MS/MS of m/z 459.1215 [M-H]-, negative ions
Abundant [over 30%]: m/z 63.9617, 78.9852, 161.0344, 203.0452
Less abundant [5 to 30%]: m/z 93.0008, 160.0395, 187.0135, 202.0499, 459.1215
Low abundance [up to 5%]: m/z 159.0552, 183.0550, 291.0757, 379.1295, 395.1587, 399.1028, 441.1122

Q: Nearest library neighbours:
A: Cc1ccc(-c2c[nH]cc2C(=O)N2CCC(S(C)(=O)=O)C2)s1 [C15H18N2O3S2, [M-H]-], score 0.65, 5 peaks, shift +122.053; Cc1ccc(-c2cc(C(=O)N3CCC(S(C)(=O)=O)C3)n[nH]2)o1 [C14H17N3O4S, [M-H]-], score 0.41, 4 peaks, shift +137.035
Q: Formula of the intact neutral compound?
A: C22H24N2O7S
Q: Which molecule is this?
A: Apremilast
Q: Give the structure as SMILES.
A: CCOc1cc(C(CS(C)(=O)=O)N2C(=O)c3cccc(NC(C)=O)c3C2=O)ccc1OC
Q: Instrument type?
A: Orbitrap ID-X
Q: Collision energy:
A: merged NCE 20/30/60
